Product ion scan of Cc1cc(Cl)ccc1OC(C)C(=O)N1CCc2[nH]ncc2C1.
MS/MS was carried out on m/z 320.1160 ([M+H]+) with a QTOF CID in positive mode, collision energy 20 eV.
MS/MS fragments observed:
320.117,100 C16H19ClN3O2+; 179.106,55; 178.098,10 C9H12N3O+; 169.042,13 C9H10ClO+; 152.096,9; 124.088,22 C6H10N3+; 122.072,14 C6H8N3+; 107.061,5 C6H7N2+
Collision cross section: 169.7
